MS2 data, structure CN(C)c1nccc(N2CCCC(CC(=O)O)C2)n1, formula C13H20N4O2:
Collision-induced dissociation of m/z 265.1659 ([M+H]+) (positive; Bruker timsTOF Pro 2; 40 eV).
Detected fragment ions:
(97.077 | 9)|(108.057 | 4) (C5H6N3+)|(109.065 | 4) (C7H9O+)|(122.072 | 18) (C6H8N3+)|(123.080 | 8)|(139.099 | 11) (C6H11N4+)|(151.099 | 25) (C7H11N4+)|(152.106 | 8)|(163.099 | 5) (C8H11N4+)|(165.114 | 12) (C8H13N4+)|(177.114 | 12) (C9H13N4+)|(191.131 | 24) (C10H15N4+)|(205.146 | 16) (C11H17N4+)|(217.145 | 5) (C12H17N4+)|(218.153 | 7) (C12H18N4+)|(219.161 | 23) (C12H19N4+)|(247.156 | 42) (C13H19N4O+)|(263.151 | 8)|(265.167 | 100) (C13H21N4O2+)
Ion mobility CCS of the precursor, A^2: 159.6
